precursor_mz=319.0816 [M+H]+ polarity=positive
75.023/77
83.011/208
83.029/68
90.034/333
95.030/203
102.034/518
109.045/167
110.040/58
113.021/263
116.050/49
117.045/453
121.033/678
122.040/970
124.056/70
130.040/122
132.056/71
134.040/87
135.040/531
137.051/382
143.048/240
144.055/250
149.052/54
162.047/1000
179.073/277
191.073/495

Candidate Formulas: C12H10F4N4O2 (+1.1 ppm), C9H12ClFN8O2 (-3.9 ppm), C11H23ClO4S2 (+5.3 ppm), C11H20F2O4S2 (-8.8 ppm), C9H14F4N4O2S (-9.5 ppm); 80 CHNOPSFCl formulas within 10 ppm
Formula: C12H10F4N4O2
Fragments: 179.073 C8H8FN4+; 162.047 C8H5FN3+; 113.021 C3H4F3O+
Diagnostic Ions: 109.045 = fluorobenzyl
Rdbe: 8
Smiles: O=C(COCC(F)(F)F)Nc1nc(-c2ccccc2F)n[nH]1
Instrument: Bruker timsTOF Pro 2
Collision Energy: 60 eV
Ccs: 165.9
